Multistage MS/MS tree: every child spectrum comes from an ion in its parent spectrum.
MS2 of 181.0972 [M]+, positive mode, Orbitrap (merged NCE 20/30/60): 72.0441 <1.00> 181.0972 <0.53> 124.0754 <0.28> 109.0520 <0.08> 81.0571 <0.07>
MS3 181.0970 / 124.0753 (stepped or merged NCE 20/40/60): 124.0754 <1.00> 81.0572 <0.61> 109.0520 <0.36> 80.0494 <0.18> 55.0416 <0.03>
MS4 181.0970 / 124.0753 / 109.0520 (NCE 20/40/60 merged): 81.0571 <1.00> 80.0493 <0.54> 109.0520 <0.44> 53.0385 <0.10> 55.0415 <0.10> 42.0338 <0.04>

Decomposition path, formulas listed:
C9H13N2O2+, minus C2H3NO gives C7H10NO+, minus CH3 gives C6H7NO+
Candidate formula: C9H13N2O2+
Which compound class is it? Methylpyridines
Identity: pyridostigmine
SMILES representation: c1(OC(=O)N(C)C)ccc[n+](C)c1
